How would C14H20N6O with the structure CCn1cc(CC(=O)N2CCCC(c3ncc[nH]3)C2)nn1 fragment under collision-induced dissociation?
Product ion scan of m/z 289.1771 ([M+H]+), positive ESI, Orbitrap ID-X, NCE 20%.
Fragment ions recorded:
[289.1771,100] = C14H21N6O+;
[152.1181,45] = C8H14N3+;
[110.0600,26] = C6H8NO+;
[138.0662,13] = C6H8N3O+;
[178.0976,5] = C9H12N3O+;
[261.1710,4];
[150.1026,3] = C8H12N3+;
[206.1289,3] = C11H16N3O+;
[188.1182,2]
